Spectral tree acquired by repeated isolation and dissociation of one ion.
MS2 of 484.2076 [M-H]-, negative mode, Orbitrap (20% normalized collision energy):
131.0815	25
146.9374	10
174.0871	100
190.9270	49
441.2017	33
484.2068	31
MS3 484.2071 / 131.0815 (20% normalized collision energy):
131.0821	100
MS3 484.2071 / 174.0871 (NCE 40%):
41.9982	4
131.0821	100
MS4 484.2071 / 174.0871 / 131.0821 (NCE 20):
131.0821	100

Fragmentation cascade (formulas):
C25H30N3O7-, minus C19H18O4 gives C6H12N3O3-, minus CHNO gives C5H11N2O2-
Formula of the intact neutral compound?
C25H31N3O7
Q: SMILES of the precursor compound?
Cc1c(CC(=O)NC(CCCNC(N)=O)C(=O)O)c(=O)oc2c(C)c3occ(C(C)(C)C)c3cc12
Title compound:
EiM07-29236
